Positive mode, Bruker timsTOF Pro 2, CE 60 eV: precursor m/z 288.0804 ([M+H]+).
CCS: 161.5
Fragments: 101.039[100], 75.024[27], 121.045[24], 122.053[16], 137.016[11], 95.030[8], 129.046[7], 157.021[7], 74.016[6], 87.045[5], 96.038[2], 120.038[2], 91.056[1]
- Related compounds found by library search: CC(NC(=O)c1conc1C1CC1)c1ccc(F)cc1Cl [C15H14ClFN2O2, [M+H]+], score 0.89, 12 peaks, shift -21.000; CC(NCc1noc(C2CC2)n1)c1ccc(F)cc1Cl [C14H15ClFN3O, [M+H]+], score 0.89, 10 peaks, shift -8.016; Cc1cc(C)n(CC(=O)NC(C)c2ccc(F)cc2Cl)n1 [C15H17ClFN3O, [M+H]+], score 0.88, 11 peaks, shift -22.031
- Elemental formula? C13H15ClFNO3
- What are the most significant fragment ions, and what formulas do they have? 157.021 C8H7ClF+; 122.053 C8H7F+; 121.045 C8H6F+; 95.030 C6H4F+; 87.045 C4H7O2+
- Predicted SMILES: CC(NC(=O)C1COCCO1)c1ccc(F)cc1Cl
